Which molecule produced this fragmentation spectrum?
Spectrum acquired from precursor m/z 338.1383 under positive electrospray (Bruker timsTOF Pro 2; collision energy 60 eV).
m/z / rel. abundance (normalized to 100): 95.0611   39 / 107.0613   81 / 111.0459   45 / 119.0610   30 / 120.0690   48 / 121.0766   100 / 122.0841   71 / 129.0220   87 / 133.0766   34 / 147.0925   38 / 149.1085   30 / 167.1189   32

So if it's [M+H]+, the molecule itself is 338.1383 - 1.0073 = 337.1310 Da.
Tolerance 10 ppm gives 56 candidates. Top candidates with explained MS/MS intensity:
C10H17F2N7O4 0.0 ppm, 100%
C15H20ClN5O2 +1.4 ppm, 100%
C14H20N5O3P +1.9 ppm, 100%
C16H15N7O2 +6.8 ppm, 100%
Tie-break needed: C15H20ClN5O2 = C16H15N7O2 on fragment coverage. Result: C15H20ClN5O2 (+1.4 ppm, RDBE 8).
Assigned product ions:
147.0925 C9H11N2+, loss of C6H10ClN3O2
133.0766 C8H9N2+, loss of C7H12ClN3O2
129.0220 C5H6ClN2+, loss of C10H15N3O2
122.0841 C7H10N2+, loss of C8H11ClN3O2
121.0766 C7H9N2+, loss of C8H12ClN3O2
120.0690 C7H8N2+, loss of C8H13ClN3O2
111.0459 C6H7O2+, loss of C9H14ClN5
107.0613 C6H7N2+, loss of C9H14ClN3O2
95.0611 C5H7N2+, loss of C10H14ClN3O2
Substructure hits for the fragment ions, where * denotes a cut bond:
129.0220 *Cc1nn(C)cc1Cl
111.0459 *C(=O)C1CCCOC1*
Annotation: Cn1cc(Cl)c(CNC(=O)C2CCCOC2c2nccn2C)n1, C15H20ClN5O2
